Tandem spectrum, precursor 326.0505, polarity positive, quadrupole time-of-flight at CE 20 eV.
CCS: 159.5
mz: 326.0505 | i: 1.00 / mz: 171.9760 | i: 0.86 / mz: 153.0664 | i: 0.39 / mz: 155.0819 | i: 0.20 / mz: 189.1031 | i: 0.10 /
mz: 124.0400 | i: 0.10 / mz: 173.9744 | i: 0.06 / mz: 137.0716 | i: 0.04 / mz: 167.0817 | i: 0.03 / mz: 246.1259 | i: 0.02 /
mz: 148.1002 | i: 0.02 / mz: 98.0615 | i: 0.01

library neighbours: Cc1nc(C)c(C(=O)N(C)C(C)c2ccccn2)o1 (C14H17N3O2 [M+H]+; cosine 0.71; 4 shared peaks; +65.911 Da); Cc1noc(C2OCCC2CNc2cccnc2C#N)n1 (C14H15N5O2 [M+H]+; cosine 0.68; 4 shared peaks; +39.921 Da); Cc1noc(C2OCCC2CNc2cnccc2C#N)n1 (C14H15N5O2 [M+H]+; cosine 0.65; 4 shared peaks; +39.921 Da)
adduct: [M+H]+
formula: C13H16BrN3O2
groups: amide; aryl bromide
smiles: Cc1nc(C)c(C(=O)N(C)Cc2cc(Br)cn2C)o1
